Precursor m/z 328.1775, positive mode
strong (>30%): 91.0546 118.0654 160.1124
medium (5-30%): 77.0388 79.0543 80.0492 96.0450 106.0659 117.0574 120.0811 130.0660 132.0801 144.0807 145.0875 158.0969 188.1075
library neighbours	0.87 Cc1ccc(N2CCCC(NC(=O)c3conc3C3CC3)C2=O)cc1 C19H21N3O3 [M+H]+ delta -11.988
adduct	[M+H]+
formula	C17H21N5O2
groups	amide, lactam, benzene ring
smiles	CC(=O)NCc1cn(C2CCCN(c3ccc(C)cc3)C2=O)nn1
instrument	Bruker timsTOF Pro 2
collision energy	60 eV
ccs	184.2
